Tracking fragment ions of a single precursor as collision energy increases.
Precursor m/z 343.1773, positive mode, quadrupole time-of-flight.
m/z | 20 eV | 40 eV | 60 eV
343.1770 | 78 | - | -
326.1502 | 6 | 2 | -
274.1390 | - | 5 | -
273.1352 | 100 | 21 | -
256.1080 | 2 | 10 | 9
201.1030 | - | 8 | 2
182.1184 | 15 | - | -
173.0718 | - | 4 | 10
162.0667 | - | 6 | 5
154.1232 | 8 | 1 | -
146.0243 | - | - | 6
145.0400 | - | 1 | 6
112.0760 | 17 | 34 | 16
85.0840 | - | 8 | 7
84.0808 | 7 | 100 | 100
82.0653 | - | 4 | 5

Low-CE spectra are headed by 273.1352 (C14H17N4O2+); high-CE spectra are headed by 84.0808 (C5H10N+).
1. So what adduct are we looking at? [M+H]+
2. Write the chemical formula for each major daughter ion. 273.1352 C14H17N4O2+; 112.0760 C6H10NO+; 84.0808 C5H10N+
3. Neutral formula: C18H22N4O3
4. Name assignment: 4-[5-(1-butanoylpiperidin-3-yl)-1,2,4-oxadiazol-3-yl]benzamide
5. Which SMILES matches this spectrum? CCCC(=O)N1CCCC(c2nc(-c3ccc(C(N)=O)cc3)no2)C1
